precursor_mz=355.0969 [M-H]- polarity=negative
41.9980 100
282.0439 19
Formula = C18H17ClN4O2
Precursor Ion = C18H16ClN4O2-
Smiles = COc1cc2c(NC(C)c3ccccn3)c(C(N)=O)cnc2cc1Cl
Name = (R)-7-chloro-6-methoxy-4-((1-(pyridin-2-yl)ethyl)amino)quinoline-3-carboxamide
Instrument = Orbitrap ID-X
Collision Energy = NCE 60%
